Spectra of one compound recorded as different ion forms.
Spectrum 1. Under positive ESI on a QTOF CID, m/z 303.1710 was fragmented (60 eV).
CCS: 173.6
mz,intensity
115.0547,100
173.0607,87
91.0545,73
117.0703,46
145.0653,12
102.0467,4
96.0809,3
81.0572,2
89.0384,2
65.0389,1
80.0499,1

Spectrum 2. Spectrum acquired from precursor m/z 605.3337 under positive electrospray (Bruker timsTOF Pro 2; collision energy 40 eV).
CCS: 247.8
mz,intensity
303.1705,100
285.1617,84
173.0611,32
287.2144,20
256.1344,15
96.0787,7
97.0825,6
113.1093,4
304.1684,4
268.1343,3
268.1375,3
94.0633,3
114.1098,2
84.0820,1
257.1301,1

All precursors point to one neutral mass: 302.1637 from 303.1710 as [M+H]+; 302.1632 from 605.3337 as [2M+H]+.
- Empirical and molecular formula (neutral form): C17H22N2O3
- Assigned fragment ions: from the [2M+H]+ precursor, 303.1705 C17H23N2O3+; 285.1617 C17H21N2O2+; 256.1344 C16H18NO2+; 173.0611 C11H9O2+; 113.1093 C6H13N2+
- Compound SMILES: Cc1cc2occ(C(=O)N3CCC(O)(CN)CC3)c2cc1C
- Best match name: 4-(aminomethyl)-1-(5,6-dimethyl-1-benzofuran-3-carbonyl)piperidin-4-ol
